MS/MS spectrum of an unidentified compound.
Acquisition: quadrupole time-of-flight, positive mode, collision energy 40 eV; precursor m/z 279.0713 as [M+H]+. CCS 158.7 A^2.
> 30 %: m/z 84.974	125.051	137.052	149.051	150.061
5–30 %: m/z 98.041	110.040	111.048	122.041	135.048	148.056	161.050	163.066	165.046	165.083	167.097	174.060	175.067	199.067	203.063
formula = C12H11FN4OS
name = N-[2-(cyclopropylamino)-4-fluorophenyl]-1,2,3-thiadiazole-4-carboxamide
smiles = O=C(Nc1ccc(F)cc1NC1CC1)c1csnn1
